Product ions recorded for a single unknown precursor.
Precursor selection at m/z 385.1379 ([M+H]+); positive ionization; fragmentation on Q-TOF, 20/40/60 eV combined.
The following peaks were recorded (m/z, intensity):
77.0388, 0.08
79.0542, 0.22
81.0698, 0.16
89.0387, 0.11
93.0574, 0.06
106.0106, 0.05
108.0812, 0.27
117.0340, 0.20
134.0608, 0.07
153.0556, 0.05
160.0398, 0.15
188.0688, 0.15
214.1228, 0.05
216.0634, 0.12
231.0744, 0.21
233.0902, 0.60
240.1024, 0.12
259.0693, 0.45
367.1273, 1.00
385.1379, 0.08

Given [M+H]+, one obtains M = 385.1379 - 1.0073 = 384.1306 Da.
Of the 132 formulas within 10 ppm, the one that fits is C18H19F3N2O4 (+2.4 ppm, RDBE 9).
Peak-by-peak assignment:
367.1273 C18H18F3N2O3+, loss of water (H2O)
259.0693 C11H10F3N2O2+, loss of C7H10O2
233.0902 C10H12F3N2O+, loss of C8H8O3
108.0812 C7H10N+, loss of C11H10F3NO4
79.0542 C6H7+, loss of C12H13F3N2O4
Identified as 6-({2-methyl-5-[(2,2,2-trifluoroethyl)carbamoyl]phenyl}carbamoyl)cyclohex-3-ene-1-carboxylic acid (C18H19F3N2O4); SMILES: Cc1ccc(C(=O)NCC(F)(F)F)cc1NC(=O)C1CC=CCC1C(=O)O
